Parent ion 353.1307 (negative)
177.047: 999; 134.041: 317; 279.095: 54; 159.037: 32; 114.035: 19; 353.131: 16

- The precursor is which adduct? [M-H]-
- Candidate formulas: C20H19FN2O3 (0.0 ppm), C19H24ClFO3 (-5.2 ppm), C10H23ClN8O2S (+7.5 ppm), C10H22F4N4O3S (+8.8 ppm); 75 CHNOPSFCl formulas within 10 ppm
- Molecular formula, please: C20H19FN2O3
- What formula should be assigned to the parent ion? C20H18FN2O3-
- Determine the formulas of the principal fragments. 279.095 C17H12FN2O-, 177.047 C9H6FN2O-, 159.037 C9H4FN2-, 134.041 C8H5FN-
- Elucidated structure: COC(=O)CC(NC(=O)c1cc2cc(F)ccc2[nH]1)c1ccc(C)cc1
- Which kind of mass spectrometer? Bruker timsTOF Pro 2
- Energy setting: 20/40/60 eV combined
- CCS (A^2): 191.9
